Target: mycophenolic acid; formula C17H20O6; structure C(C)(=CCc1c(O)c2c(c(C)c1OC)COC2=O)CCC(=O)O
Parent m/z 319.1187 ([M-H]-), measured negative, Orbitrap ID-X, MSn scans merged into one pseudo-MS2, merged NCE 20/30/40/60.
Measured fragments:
# LARGE [above 30% of base peak]
191.0346 [C10H7O4-]	319.1171 [C17H19O6-]	275.1278 [C16H19O4-]	179.0347 [C9H7O4-]
# MEDIUM [5-30%]
287.0913 [C16H15O5-]	205.0501 [C11H9O4-]	119.0501 [C8H7O-]	135.0450 [C8H7O2-]
